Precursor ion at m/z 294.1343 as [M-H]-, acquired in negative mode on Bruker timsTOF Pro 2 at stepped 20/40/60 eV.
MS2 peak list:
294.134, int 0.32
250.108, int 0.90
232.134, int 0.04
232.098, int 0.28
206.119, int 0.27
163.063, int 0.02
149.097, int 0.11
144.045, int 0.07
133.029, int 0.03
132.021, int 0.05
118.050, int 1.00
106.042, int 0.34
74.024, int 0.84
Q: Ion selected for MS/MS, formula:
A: C15H20NO5-
Q: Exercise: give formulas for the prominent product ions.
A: 250.108 C13H16NO4-, 232.098 C13H14NO3-, 118.050 C4H8NO3-, 106.042 C7H6O-, 74.024 C2H4NO2-
Q: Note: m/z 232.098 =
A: C13H14NO3-
Q: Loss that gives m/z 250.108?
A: C2H4O
Q: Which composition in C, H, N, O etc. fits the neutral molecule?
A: C15H21NO5
Q: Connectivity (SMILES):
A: CC(C)Oc1cccc(CC(=O)NC(C(=O)O)C(C)O)c1
